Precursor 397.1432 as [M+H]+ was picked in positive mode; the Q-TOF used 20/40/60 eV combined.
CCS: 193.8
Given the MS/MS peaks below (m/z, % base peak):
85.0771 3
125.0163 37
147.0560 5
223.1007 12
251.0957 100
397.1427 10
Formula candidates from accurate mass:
C21H21ClN4O2 (+1.6 ppm), C12H26F2N2O8S (-4.7 ppm), C14H24N2O11 (-5.3 ppm); 161 CHNOPSFCl formulas within 10 ppm
Molecular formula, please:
C21H21ClN4O2
Which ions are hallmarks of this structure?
125.0163 = chlorobenzyl
double_bond_equivalents:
13
Candidate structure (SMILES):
CC(c1nc2ccccc2c(=O)[nH]1)N1CCN(Cc2ccc(Cl)cc2)C(=O)C1
